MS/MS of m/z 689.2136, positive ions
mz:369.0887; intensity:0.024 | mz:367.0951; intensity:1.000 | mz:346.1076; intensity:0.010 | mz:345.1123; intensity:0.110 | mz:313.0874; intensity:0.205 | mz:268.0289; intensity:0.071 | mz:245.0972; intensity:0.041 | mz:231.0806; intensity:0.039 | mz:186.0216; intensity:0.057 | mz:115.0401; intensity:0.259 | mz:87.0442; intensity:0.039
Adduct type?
[2M+H]+
Which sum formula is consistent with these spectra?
C14H20N2O6S
Ion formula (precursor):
C28H41N4O12S2+
What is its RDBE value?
6
Proposed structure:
COC(=O)CCC(=O)Nc1cc(S(=O)(=O)N(C)C)ccc1OC
Compound:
methyl 3-{[5-(dimethylsulfamoyl)-2-methoxyphenyl]carbamoyl}propanoate
Instrument:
Bruker timsTOF Pro 2
Energy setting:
40 eV
Collision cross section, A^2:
236.6
